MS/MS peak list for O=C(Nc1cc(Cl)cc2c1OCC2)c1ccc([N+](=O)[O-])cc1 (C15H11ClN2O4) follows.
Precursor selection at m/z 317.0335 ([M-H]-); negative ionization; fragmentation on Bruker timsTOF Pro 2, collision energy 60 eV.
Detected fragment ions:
m/z                Relative intensity Annotation
122.0248           100                C6H4NO2-
92.0271            54
118.0297           26                 C7H4NO-
194.0013           21                 C9H5ClNO2-
102.0352           13                 C7H4N-
158.0244           3                  C9H4NO2-
241.0316           2
Collision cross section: 173.2
